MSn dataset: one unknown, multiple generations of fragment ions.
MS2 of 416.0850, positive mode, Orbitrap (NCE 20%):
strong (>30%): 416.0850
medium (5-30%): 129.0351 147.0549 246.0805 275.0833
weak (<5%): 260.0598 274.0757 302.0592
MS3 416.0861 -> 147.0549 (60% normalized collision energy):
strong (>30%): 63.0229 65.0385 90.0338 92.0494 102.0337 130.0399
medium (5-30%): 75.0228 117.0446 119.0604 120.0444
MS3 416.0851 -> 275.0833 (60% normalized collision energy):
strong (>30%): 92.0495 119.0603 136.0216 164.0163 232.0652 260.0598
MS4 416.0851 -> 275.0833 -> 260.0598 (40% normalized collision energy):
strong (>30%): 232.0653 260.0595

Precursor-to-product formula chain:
C18H18N5O3S2+ -(C6H5O2S)-> C12H13N5OS+ -(CH3)-> C11H10N5OS+
Note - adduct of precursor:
[M+H]+
Top-ranked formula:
C18H17N5O3S2
Identify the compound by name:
N-[5-(3-ethyl[1,2,4]triazolo[3,4-b][1,3,4]thiadiazol-6-yl)-2-methoxyphenyl]benzenesulfonamide
Proposed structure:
CCc1nnc2sc(-c3ccc(OC)c(NS(=O)(=O)c4ccccc4)c3)nn12
